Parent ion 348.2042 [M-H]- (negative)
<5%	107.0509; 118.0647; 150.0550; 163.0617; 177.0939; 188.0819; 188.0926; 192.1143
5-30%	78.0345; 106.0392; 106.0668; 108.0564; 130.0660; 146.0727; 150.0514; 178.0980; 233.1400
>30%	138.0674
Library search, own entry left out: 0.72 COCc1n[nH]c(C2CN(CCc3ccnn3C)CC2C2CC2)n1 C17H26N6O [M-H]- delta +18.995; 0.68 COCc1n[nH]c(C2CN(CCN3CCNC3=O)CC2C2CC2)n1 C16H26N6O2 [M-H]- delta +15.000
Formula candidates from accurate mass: C17H27N5O3 (+0.2 ppm), C15H32N3O4P (-4.5 ppm), C15H26F3N5O (+7.2 ppm); 17 CHNOPSFCl formulas within 10 ppm
What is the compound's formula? C17H27N5O3
Exercise: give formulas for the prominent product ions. 233.1400 C12H17N4O-, 178.0980 C9H12N3O-, 146.0727 C8H8N3-, 138.0674 C6H8N3O-, 108.0564 C5H6N3-, 106.0668 C7H8N-, 106.0392 C5H4N3-, 78.0345 C5H4N-
Notes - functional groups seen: amide; methoxy; tertiary amine; morpholine; pyrrolidine
Structure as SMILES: C(C(=O)N1CCOCC1)N1CC(c2nc(COC)n[nH]2)C(C2CC2)C1
MS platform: Bruker timsTOF Pro 2
CE: 60 eV
Collision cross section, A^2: 185.7
